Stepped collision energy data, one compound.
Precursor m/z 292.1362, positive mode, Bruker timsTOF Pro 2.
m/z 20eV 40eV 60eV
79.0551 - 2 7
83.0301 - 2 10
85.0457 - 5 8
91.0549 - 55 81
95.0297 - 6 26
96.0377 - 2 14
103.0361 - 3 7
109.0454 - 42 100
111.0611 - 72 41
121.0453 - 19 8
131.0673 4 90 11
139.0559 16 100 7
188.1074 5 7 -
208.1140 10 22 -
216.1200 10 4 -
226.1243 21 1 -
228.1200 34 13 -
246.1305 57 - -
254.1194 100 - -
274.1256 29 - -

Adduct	[M+H]+
Fragments	274.1256 C13H18F2NO3+; 246.1305 C12H18F2NO2+; 228.1200 C12H16F2NO+; 226.1243 C12H17FNO2+; 216.1200 C11H16F2NO+; 208.1140 C9H16F2NO2+; 139.0559 C8H8FO+; 131.0673 C7H9F2+
Formula	C13H19F2NO4
Smiles	CC1(NC(=O)C(F)(F)C2(O)CCCCC2)CCOC1=O
Name	2,2-difluoro-2-(1-hydroxycyclohexyl)-N-(3-methyl-2-oxooxolan-3-yl)acetamide
